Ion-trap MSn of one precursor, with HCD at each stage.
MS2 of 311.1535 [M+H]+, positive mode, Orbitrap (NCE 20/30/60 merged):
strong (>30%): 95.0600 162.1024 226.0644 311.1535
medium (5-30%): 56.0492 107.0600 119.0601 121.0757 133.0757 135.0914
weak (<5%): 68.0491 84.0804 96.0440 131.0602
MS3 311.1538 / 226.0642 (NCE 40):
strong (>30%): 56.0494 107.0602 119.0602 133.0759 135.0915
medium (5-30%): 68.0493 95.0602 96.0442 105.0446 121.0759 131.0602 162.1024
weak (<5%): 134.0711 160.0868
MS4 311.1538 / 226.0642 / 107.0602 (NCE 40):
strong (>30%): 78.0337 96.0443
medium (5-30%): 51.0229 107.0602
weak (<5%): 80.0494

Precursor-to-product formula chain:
C14H23N4O2S+, minus C5H11N gives C9H12N3O2S+, minus C3H5NO2S gives C6H7N2+
- Assigned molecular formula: C14H22N4O2S
- Which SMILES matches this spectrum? O=S(=O)(N1CCCCC1)N1CCN(c2ccccn2)CC1
